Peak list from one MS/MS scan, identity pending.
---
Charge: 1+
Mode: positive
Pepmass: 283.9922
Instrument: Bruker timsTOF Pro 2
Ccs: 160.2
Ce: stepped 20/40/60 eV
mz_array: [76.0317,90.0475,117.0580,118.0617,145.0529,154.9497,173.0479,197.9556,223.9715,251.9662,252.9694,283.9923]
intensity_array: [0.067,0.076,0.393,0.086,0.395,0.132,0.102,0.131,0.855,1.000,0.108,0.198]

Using [M+H-CH3OH]+, the arithmetic 283.9922 + 31.0189 gives 315.0111 Da for M.
Elemental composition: C12H14BrNO4, +1.6 ppm, RDBE 6.
Fragment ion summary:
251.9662 C10H7BrNO2+, loss of methanol (CH4O)
223.9715 C9H7BrNO+, loss of C2H4O2
197.9556 C7H5BrNO+, loss of C4H6O2
173.0479 C10H7NO2+, loss of CH4BrO
154.9497 C6H4Br+, loss of C5H7NO3
90.0475 C7H6+, loss of C4H5BrNO3
Fragmentation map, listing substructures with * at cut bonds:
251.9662 *C(=O)c1ccc(Br)cc1NC(=O)C(*)C
223.9715 *c1ccc(Br)cc1NC(=O)C(*)C
154.9497 *c1ccc(Br)cc1*
Verdict: COC(=O)c1ccc(Br)cc1NC(=O)C(C)OC (formula C12H14BrNO4).
